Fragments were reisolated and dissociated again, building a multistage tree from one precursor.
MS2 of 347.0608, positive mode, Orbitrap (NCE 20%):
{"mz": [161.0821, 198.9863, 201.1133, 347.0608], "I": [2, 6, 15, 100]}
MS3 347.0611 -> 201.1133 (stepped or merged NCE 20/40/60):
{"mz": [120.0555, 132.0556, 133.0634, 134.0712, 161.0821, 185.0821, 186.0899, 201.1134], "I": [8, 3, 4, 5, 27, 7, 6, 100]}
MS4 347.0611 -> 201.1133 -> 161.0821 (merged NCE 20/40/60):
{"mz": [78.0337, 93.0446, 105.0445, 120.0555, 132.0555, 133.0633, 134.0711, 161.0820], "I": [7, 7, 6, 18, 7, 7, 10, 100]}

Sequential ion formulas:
C14H16BrN6+ -(C3H3BrN2)-> C11H13N4+ -(C3H4)-> C8H9N4+
- What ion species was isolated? [M+H]+
- Formula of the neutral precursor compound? C14H15BrN6
- Output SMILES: Cn1c(N2CC(Cn3cc(Br)cn3)C2)nc2cccnc21
